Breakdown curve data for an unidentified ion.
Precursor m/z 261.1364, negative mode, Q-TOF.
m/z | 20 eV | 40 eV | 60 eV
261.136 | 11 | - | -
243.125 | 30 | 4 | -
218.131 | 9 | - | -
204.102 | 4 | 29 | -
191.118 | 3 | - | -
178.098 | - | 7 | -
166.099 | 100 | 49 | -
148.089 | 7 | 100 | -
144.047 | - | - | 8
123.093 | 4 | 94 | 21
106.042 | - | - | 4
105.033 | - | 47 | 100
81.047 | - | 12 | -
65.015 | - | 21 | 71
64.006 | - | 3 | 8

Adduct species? [M-H]-
What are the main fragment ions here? 243.125 C13H15N4O-; 166.099 C8H12N3O-; 148.089 C8H10N3-; 123.093 C7H11N2-; 81.047 C4H5N2-; 65.015 C3HN2-
Candidate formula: C13H18N4O2
Give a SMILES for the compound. C#CCC(NC(=O)c1cc(CC(C)C)n[nH]1)C(N)=O
